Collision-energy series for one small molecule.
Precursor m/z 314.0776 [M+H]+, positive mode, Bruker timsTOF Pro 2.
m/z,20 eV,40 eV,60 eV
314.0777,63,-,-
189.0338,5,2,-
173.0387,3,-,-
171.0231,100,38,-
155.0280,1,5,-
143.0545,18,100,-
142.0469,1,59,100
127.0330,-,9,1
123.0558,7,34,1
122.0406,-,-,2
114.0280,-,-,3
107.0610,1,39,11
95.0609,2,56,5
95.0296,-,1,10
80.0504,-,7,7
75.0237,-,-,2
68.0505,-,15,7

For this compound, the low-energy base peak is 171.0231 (C6H7N2O2S+) and the high-energy base peak is 142.0469 (C7H6F2N+).
{"fragments": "171.0231 C6H7N2O2S+, 142.0469 C7H6F2N+, 95.0609 C5H7N2+, 95.0296 C6H4F+", "formula": "C13H13F2N3O2S", "name": "N-(2,5-difluorophenyl)-N-methyl-5H,6H,7H-pyrrolo[1,2-a]imidazole-3-sulfonamide", "smiles": "CN(c1cc(F)ccc1F)S(=O)(=O)c1cnc2n1CCC2"}
